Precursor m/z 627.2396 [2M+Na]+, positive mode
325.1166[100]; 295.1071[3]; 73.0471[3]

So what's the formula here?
C16H18N2O4
Annotate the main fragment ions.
325.1166 C16H18N2NaO4+
Which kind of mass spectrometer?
Bruker timsTOF Pro 2
Collision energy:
20/40/60 eV combined
Collision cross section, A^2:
231.9
